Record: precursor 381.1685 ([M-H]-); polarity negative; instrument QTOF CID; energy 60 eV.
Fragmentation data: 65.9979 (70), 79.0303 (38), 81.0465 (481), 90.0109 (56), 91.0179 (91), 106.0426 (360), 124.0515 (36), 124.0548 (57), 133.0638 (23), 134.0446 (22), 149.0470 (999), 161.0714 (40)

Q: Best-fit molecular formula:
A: C19H22N6O3
Q: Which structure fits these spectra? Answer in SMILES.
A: c1(-c2nc(C3COCCN3C(=O)Nc3cccc(CC)c3)no2)cnn(C)c1
